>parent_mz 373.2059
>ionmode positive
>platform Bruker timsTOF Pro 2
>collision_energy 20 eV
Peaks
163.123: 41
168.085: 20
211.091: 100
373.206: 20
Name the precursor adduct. [M+H]+
MONOISOTOPIC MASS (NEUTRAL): 372.1984
Which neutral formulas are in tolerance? C20H28N4OS (+0.6 ppm), C15H23F3N8 (-3.1 ppm), C13H33N4O4PS (+7.0 ppm); 57 CHNOPSFCl formulas within 10 ppm
Deduce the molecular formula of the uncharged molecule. C20H28N4OS
What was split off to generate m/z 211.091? C10H14N2
Candidate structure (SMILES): CC(NC(=O)N1CCC(c2ccncc2)CC1)c1nc(C(C)(C)C)cs1
